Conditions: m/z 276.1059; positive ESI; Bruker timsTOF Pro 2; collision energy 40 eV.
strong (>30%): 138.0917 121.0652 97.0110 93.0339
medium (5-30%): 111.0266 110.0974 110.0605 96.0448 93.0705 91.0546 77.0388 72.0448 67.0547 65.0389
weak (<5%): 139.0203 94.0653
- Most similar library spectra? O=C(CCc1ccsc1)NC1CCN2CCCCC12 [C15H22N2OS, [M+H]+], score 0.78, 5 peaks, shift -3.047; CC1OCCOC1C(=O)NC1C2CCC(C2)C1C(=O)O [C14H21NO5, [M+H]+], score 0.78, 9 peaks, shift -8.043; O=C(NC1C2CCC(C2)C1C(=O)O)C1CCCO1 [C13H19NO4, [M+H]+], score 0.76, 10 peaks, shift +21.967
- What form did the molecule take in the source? [M+H-CH3OH]+
- Give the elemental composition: C16H21NO3S
- Give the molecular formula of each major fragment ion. 138.0917 C8H12NO+, 121.0652 C8H9O+, 97.0110 C5H5S+, 93.0339 C6H5O+, 72.0448 C3H6NO+
- Give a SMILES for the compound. COC(=O)C1C2CCC(C2)C1NC(=O)CCc1ccsc1
